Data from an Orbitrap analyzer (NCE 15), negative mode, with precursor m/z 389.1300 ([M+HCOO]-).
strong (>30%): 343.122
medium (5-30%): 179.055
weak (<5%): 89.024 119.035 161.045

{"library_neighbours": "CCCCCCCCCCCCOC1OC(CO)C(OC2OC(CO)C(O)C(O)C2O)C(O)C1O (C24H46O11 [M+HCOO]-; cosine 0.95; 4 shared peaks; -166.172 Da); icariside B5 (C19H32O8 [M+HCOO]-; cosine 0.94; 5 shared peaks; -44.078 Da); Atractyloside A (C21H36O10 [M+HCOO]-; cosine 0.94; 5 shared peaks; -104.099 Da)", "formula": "C12H24O11", "precursor_ion": "C13H25O13-", "fragments": "179.055 C6H11O6-", "class": "Fatty Acyls / Fatty acyl glycosides", "np_class": "Carbohydrates; Saccharides; Disaccharides", "smiles": "OCC(O)C(O)C(OC1OC(CO)C(O)C(O)C1O)C(O)CO"}
